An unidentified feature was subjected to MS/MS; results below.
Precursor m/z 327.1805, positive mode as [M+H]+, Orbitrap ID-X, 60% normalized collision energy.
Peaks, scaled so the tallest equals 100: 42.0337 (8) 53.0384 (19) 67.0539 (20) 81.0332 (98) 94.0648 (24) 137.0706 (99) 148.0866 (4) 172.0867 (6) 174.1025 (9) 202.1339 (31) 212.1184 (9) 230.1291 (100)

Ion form [M+H]+; neutral M computed as 327.1805 - 1.0073 = 326.1732.
Note: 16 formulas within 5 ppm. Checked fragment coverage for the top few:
C13H23ClN8 -0.6 ppm, 74%
C11H19FN10O +1.5 ppm, 100%
C18H22N4O2 -3.2 ppm, 100%
C9H24FN8O2P -3.6 ppm, 76%
Equal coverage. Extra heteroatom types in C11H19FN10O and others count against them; C18H22N4O2 stands (-3.2 ppm, RDBE 10).
Here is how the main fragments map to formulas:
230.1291 C13H16N3O+, loss of C5H7NO
202.1339 C12H16N3+, loss of C6H7NO2
137.0706 C7H9N2O+, loss of C11H14N2O
94.0648 C6H8N+, loss of C12H15N3O2
81.0332 C5H5O+, loss of C13H18N4O
Match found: C18H22N4O2 / O=C(NCc1ccco1)C1CCCN(c2cc3c(nn2)CCC3)C1
